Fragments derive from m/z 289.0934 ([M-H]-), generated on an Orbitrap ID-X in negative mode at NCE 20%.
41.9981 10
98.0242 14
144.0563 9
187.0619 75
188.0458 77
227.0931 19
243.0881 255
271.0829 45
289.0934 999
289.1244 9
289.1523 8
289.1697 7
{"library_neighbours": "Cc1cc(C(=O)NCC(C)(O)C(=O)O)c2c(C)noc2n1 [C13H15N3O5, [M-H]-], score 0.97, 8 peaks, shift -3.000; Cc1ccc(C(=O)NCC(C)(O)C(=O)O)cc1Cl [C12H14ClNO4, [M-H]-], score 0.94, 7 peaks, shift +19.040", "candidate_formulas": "C8H15ClN8O2 (+0.1 ppm), C15H21Cl2F (+0.8 ppm), C10H20F2O5S (+2.5 ppm), C13H14N4O4 (-2.9 ppm), C13H17ClF2N2O (+3.2 ppm); 18 CHNOPSFCl formulas within 5 ppm", "formula": "C13H14N4O4", "fragments": "271.0829 C13H11N4O3-; 243.0881 C12H11N4O2-; 187.0619 C9H7N4O-", "rdbe": "9", "smiles": "CC(O)(CNC(=O)c1ccc(-n2ccnc2)nc1)C(=O)O"}
